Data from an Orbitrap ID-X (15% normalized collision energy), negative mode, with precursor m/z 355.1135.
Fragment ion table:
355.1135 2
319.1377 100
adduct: [M+Cl]-
neutral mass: 320.1449
formula: C16H18F2N4O
smiles: O=C(CCC1CCNC1)Nc1cc(-c2cc(F)cc(F)c2)[nH]n1
